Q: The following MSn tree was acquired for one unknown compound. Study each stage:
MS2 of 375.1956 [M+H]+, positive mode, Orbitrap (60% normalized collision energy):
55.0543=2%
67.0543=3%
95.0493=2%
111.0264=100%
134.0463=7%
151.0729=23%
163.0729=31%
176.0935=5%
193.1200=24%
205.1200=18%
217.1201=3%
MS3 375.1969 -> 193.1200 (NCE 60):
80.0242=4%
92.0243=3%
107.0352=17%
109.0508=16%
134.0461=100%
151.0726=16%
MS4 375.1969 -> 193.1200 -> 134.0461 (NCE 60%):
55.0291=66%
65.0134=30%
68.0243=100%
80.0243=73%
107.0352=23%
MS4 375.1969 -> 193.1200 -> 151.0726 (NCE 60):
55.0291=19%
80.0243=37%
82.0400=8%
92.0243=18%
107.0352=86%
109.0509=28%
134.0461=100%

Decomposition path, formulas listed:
C18H27N6OS+ -(C10H14OS)-> C8H13N6+ -(C3H9N)-> C5H4N5+
C18H27N6OS+ -(C10H14OS)-> C8H13N6+ -(C3H6)-> C5H7N6+
FORMULA: C18H26N6OS
SMILES: n1c(NC(CC)CO)nc(NCc2ccc(C)s2)c2ncn(CCC)c12
NAME: GV-58
